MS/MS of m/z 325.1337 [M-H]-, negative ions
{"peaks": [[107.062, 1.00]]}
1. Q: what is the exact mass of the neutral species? 326.1413
2. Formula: C14H22N4O3S
3. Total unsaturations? 6
4. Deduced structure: Cc1cnccc1NC(=O)NCC1CCN(S(C)(=O)=O)CC1
5. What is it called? 1-[(1-methanesulfonylpiperidin-4-yl)methyl]-3-(3-methylpyridin-4-yl)urea
6. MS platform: Bruker timsTOF Pro 2
7. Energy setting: 60 eV
8. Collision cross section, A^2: 188.2
